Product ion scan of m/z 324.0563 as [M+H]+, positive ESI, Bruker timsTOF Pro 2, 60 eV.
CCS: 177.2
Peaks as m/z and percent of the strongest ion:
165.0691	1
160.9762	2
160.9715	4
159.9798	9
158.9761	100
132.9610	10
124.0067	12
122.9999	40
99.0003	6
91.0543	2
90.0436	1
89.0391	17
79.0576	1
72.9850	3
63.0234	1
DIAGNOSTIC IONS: 91.0543 = benzyl/tropylium
FORMULA: C16H15Cl2NO2
SMILES: COCc1cccc(C(=O)NCc2ccc(Cl)cc2Cl)c1
